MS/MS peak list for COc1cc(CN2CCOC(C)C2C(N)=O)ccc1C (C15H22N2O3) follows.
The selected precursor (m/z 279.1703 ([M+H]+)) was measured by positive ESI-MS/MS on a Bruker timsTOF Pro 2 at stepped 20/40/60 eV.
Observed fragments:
135.082 100
120.058 9
105.071 9
91.055 8
77.039 8
103.055 7
279.171 4
79.055 4
